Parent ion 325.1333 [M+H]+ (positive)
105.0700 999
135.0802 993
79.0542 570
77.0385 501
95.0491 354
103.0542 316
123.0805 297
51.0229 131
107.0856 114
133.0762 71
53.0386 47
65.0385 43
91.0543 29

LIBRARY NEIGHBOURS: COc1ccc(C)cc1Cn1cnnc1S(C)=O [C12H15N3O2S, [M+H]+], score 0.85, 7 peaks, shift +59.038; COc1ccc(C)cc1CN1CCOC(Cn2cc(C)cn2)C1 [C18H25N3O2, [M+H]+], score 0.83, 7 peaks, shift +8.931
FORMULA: C14H20N4O3S
PRECURSOR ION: C14H21N4O3S+
SMILES: COc1ccc(C)cc1Cn1nnc(C(C)(C)S(C)(=O)=O)n1
INSTRUMENT: Orbitrap ID-X, MSn scans merged into one pseudo-MS2
COLLISION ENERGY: NCE 15/20/40/60 merged
